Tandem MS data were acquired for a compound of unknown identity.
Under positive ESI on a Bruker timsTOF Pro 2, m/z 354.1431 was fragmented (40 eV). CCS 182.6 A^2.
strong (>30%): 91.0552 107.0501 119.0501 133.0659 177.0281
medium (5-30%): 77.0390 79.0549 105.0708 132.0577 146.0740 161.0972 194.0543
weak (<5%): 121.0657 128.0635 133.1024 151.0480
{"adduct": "[M+H]+", "formula": "C17H18F3N3O2", "smiles": "O=C(NCc1ccccc1OC1CCC1)c1cnn(CC(F)(F)F)c1"}
